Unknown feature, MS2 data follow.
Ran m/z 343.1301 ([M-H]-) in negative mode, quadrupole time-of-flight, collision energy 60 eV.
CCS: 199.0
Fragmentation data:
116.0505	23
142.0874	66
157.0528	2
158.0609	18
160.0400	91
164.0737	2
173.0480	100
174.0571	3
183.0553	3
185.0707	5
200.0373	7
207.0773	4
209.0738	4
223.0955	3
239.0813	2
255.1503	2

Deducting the [M-H]- adduct from the precursor gives 343.1301 + 1.0073 = 344.1374 Da.
Mass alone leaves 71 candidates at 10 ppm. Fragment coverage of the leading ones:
C18H20N2O5 +0.4 ppm, 100%
C11H20N8O3S -1.5 ppm, 99%
C12H21N6O4P +3.4 ppm, 98%
C11H17FN8O4 +4.9 ppm, 98%
Flag: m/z 255.1503 has no C11H20N8O3S-derived formula; C18H20N2O5 gives C16H19N2O-.
Scoring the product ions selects C18H20N2O5 (mass error +0.4 ppm, RDBE 10).
Product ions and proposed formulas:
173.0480 C10H7NO2-, loss of C8H12NO3
160.0400 C9H6NO2-, loss of C9H13NO3
158.0609 C10H8NO-, loss of C8H11NO4
142.0874 C7H12NO2-, loss of C11H7NO3
116.0505 C8H6N-, loss of C10H13NO5
Formula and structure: C18H20N2O5; Cc1ccc2c(c1)C(=O)N(CC(=O)N1CCCC(C)C1C(=O)O)C2=O
